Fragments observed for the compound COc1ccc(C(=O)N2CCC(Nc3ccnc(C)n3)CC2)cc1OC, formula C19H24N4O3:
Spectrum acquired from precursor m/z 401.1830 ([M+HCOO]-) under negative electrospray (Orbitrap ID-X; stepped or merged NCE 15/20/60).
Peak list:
44.9977:100 61.9878:96 108.0563:9[C5H6N3-] 134.0719:3[C7H8N3-] 355.1777:23[C19H23N4O3-]
